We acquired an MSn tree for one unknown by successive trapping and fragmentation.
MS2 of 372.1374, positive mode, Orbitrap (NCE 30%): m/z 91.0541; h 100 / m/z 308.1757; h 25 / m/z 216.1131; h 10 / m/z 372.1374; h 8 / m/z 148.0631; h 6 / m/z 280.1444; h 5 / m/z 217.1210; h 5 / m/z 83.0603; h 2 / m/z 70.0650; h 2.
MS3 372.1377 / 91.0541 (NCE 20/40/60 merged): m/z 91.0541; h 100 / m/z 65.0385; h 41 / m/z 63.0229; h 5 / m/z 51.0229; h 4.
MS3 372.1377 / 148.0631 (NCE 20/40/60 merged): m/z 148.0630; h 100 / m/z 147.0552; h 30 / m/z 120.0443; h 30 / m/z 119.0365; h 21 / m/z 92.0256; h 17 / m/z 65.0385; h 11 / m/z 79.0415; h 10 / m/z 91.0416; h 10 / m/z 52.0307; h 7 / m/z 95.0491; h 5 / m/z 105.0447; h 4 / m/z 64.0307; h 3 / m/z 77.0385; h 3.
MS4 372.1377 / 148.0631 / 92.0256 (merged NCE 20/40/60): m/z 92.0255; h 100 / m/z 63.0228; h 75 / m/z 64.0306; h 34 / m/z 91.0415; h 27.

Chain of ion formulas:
C19H22N3O3S+, minus C12H15N3O3S gives C7H7+
C19H22N3O3S+, minus C11H14NO2S gives C8H8N2O+, minus C2H4N2 gives C6H4O+
{"adduct": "[M+H]+", "formula": "C19H21N3O3S", "smiles": "CN(C1CCN(c2nc3ccccc3o2)C1)S(=O)(=O)Cc1ccccc1"}
